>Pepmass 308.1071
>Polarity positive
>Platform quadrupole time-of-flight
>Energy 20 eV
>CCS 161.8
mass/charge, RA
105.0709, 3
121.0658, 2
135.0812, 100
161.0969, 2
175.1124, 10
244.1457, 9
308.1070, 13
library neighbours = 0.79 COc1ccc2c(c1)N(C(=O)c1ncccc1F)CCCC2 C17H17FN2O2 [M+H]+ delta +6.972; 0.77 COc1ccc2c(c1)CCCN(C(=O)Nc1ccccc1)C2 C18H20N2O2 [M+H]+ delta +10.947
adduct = [M+H]+
neutral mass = 307.0991
formula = C14H17N3O3S
smiles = COc1ccc(CCS(=O)(=O)c2nncn2C2CC2)cc1
